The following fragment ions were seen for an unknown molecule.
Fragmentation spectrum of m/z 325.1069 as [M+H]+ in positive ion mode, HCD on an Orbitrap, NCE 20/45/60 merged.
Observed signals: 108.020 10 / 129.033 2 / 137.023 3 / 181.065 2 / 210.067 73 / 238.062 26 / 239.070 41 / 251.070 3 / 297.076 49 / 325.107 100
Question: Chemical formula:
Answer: C19H16O5
Question: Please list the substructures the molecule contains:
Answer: ester, benzene ring
Question: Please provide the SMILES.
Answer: CCOC(=O)COc1ccc2c(=O)cc(-c3ccccc3)oc2c1
Question: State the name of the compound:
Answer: Efloxate
